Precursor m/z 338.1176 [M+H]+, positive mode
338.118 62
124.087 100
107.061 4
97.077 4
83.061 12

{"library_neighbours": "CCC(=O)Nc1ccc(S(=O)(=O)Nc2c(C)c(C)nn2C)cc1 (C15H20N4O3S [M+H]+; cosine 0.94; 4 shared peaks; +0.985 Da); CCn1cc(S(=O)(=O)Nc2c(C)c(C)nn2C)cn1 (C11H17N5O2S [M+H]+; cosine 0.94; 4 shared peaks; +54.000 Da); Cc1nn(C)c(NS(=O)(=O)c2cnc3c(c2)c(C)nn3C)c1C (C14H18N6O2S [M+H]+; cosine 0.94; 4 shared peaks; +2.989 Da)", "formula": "C15H19N3O4S", "fragments": "124.087 C6H10N3+; 107.061 C6H7N2+; 97.077 C5H9N2+", "rdbe": "8", "groups": "ester, methoxy, sulfonamide, benzene ring, pyrazole", "smiles": "COC(=O)c1cccc(S(=O)(=O)Nc2c(C)c(C)nn2C)c1C", "instrument": "Bruker timsTOF Pro 2", "collision_energy": "20/40/60 eV combined", "ccs": "174.7"}
